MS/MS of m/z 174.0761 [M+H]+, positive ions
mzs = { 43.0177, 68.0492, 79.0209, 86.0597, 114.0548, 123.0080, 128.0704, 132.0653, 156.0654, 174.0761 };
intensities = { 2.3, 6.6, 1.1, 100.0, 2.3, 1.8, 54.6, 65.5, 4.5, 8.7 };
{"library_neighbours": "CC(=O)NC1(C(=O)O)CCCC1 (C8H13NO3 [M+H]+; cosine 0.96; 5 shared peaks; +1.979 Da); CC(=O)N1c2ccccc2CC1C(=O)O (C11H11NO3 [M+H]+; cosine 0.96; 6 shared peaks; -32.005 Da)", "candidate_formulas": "C7H11NO4 (+0.1 ppm)", "formula": "C7H11NO4", "neutral_losses": "H2O (water) to 156.0654, C2H2O (ketene) to 132.0653, CH2O2 (formic acid (or H2O + CO)) to 128.0704", "groups": "carboxylic acid; amide; alcohol; pyrrolidine", "smiles": "CC(=O)N1CC(O)CC1C(=O)O", "instrument": "Orbitrap ID-X", "collision_energy": "20% (normalized)"}
